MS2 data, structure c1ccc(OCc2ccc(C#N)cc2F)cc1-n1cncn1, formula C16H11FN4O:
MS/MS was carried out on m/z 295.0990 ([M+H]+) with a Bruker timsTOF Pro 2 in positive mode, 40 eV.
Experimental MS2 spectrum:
HIGH, 30-100% at m/z 79.042, 133.064, 161.059 [C8H7N3O+].
MID, 5-30% at m/z 106.053, 132.056 [C7H6N3+], 134.042.
LOW, 0-5% at m/z 92.026, 105.045.
